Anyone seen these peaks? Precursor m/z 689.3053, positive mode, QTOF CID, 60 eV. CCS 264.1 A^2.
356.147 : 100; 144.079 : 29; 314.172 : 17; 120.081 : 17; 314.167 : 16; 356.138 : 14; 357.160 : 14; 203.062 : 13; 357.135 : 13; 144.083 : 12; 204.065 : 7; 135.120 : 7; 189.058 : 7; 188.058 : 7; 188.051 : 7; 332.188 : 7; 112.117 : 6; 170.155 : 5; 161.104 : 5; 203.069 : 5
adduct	[2M+Na]+
formula	C19H19N5O
smiles	Cc1cc(N2CCCC3(C=Cc4ccccc4O3)C2)n2ncnc2n1
